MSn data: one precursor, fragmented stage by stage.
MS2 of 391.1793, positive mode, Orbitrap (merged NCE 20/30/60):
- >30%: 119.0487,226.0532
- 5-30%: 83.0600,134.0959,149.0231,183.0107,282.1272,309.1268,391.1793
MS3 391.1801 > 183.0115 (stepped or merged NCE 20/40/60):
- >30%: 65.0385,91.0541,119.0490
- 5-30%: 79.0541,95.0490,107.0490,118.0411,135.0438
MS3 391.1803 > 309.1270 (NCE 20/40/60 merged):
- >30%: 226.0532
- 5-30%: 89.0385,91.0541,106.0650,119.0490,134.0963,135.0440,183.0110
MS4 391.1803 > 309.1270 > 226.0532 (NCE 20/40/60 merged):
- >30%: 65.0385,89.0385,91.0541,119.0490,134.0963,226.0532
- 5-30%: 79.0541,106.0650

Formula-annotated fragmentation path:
C19H27N4O3S+ -(C11H20N4)-> C8H7O3S+
C19H27N4O3S+ -(C4H6N2)-> C15H21N2O3S+ -(C5H9N)-> C10H12NO3S+
Fragmented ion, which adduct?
[M+H]+
Suggest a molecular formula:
C19H26N4O3S
Inferred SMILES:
CCNS(=O)(=O)c1ccc(C)c(C(=O)N2CCCCC2c2ccnn2C)c1
